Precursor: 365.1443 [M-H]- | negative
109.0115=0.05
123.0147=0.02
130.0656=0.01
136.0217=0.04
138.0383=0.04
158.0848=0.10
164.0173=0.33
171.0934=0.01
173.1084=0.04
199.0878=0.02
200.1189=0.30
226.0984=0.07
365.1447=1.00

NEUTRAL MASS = 366.1514
FORMULA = C20H22N4OS
FRAGMENTS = 226.0984 C13H12N3O-; 200.1189 C12H14N3-; 164.0173 C8H6NOS-; 138.0383 C7H8NS-; 109.0115 C6H5S-
NAME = N-[1-(2,5-dimethylphenyl)-5-methyl-1H-pyrazol-4-yl]-4H,5H,6H,7H-thieno[3,2-c]pyridine-5-carboxamide
SMILES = Cc1ccc(C)c(-n2ncc(NC(=O)N3CCc4sccc4C3)c2C)c1
INSTRUMENT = Bruker timsTOF Pro 2
COLLISION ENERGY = stepped 20/40/60 eV
CCS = 200.9
